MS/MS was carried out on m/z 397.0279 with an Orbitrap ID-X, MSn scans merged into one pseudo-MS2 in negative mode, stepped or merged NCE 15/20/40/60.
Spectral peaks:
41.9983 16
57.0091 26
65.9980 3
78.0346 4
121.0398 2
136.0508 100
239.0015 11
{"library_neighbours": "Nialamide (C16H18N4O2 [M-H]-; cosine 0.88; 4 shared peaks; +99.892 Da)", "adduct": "[M+Cl]-", "neutral_mass": "362.0582", "formula": "C16H12ClFN4O3", "fragments": "78.0346 C5H4N-, 57.0091 CHN2O-, 41.9983 CNO-", "diagnostic_ions": "41.9983 = cyanate", "groups": "amide; imide; benzene ring; pyridine; aryl fluoride; aryl chloride", "smiles": "O=C(NNC1CC(=O)N(c2ccc(F)c(Cl)c2)C1=O)c1ccncc1"}
